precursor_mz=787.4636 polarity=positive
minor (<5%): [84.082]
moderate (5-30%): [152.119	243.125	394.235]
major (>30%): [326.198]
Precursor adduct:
[2M+H]+
Proposed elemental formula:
C21H27N7O
Give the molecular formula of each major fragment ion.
394.235 C21H28N7O+, 326.198 C18H24N5O+, 243.125 C13H15N4O+, 152.119 C8H14N3+, 84.082 C5H10N+
Structure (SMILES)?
CC(C)(C)c1cc(NC(=O)N2CCCC2Cn2ccnc2)n(-c2ccccn2)n1
Which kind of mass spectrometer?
Bruker timsTOF Pro 2
Collision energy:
60 eV
CCS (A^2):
270.8
